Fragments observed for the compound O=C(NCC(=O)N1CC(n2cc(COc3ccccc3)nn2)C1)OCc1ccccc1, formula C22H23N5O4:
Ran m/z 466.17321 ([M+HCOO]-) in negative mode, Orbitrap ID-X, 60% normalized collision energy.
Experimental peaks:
41.99826:16 44.99793:100 68.02525:11 83.02500:12 93.03448:86 111.02007:33 174.06738:6
